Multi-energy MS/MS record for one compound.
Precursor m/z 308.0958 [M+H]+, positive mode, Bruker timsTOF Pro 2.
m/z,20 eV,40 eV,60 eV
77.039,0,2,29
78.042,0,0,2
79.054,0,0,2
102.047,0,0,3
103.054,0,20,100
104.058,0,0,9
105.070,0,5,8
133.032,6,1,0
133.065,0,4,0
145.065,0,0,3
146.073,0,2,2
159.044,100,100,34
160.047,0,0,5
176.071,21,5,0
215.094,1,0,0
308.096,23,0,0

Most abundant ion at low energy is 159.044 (C10H7O2+); at high energy it is 103.054 (C8H7+).
fragments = 176.071 C10H10NO2+; 159.044 C10H7O2+; 103.054 C8H7+; 77.039 C6H5+
formula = C15H17NO4S
smiles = Cc1cccc2cc(C(=O)NC3(C)CCS(=O)(=O)C3)oc12
